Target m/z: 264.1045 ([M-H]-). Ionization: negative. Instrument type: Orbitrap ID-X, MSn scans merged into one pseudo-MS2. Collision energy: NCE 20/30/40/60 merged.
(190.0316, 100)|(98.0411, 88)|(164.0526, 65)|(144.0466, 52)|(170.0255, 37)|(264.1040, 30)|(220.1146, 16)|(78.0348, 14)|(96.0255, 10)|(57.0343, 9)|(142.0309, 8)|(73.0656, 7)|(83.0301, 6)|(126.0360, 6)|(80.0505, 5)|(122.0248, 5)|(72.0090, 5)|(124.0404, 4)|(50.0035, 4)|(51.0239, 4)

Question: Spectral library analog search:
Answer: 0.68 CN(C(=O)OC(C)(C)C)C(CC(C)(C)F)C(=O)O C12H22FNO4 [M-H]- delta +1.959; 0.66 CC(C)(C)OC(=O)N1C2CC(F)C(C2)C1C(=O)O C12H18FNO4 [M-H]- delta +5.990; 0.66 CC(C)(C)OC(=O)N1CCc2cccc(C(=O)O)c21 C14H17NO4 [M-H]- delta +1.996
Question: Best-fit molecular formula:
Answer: C11H17F2NO4
Question: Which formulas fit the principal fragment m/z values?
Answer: 190.0316 C7H6F2NO3-; 170.0255 C7H5FNO3-; 164.0526 C6H8F2NO2-; 144.0466 C6H7FNO2-; 98.0411 C5H5FN-
Question: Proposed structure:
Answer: C1(C(=O)O)CC(F)(F)CCN1C(=O)OC(C)(C)C
